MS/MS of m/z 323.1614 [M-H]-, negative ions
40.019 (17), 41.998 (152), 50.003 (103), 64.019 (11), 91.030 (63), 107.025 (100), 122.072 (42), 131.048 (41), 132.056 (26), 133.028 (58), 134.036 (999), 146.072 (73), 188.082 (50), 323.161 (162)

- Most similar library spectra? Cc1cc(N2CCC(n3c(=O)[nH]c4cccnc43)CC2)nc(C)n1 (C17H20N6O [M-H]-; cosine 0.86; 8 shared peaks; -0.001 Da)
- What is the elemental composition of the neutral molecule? C17H20N6O
- Annotate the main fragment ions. 188.082 C10H10N3O-; 146.072 C8H8N3-; 134.036 C6H4N3O-; 131.048 C7H5N3-; 122.072 C6H8N3-; 91.030 C5H3N2-; 41.998 CNO-
- Diagnostic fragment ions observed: 41.998 = cyanate
- Report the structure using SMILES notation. CCc1cc(N2CCC(n3c(=O)[nH]c4cccnc43)CC2)ncn1
- MS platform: Orbitrap ID-X, MSn scans merged into one pseudo-MS2
- Energy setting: merged NCE 20/40/45/60
